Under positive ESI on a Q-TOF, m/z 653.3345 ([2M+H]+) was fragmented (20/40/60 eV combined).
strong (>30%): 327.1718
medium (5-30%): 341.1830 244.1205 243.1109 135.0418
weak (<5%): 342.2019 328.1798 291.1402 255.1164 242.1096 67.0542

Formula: C19H22N2O3
Smiles: COc1ccccc1C(=O)Nc1ccc(NC2CCOCC2)cc1
